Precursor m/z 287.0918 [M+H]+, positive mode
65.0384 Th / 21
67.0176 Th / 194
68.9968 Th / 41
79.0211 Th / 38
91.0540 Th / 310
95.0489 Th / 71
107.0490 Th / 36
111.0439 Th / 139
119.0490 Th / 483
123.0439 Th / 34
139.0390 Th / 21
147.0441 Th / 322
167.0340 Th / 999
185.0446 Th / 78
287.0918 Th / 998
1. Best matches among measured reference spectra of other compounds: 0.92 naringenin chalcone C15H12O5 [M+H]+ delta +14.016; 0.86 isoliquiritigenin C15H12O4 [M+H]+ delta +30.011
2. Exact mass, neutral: 286.0841
3. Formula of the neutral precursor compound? C16H14O5
4. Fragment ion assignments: 167.0340 C8H7O4+; 147.0441 C9H7O2+; 119.0490 C8H7O+; 111.0439 C6H7O2+; 91.0540 C7H7+
5. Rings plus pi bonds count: 10
6. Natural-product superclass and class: Shikimates and Phenylpropanoids / Flavonoids / Flavanones
7. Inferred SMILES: COc1cc(O)c2c(c1)OC(c1ccc(O)cc1)CC2=O
8. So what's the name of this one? Sakuranetin
9. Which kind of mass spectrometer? Orbitrap ID-X
10. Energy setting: NCE 20/60 merged
